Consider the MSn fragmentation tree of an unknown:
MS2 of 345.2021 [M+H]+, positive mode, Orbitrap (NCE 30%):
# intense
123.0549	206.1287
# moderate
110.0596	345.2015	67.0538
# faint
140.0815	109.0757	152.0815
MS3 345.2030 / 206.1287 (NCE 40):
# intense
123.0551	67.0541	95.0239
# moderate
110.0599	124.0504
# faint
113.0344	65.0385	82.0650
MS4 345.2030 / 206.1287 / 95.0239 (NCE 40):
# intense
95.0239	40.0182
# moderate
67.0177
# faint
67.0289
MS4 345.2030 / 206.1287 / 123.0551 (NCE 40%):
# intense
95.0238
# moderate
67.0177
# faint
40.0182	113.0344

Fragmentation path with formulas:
C17H25N6O2+, minus C6H9N3O gives C11H16N3O+, minus C7H13N gives C4H3N2O+
C17H25N6O2+, minus C6H9N3O gives C11H16N3O+, minus C5H9N gives C6H7N2O+
Question: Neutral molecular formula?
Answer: C17H24N6O2
Question: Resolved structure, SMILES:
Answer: C(C)n1nccc1C(=O)N1CCC(Nc2nccnc2OCC)CC1
Question: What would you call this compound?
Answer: 3-ETHOXY-N-[1-(1-ETHYL-1H-PYRAZOLE-5-CARBONYL)PIPERIDIN-4-YL]PYRAZIN-2-AMINE
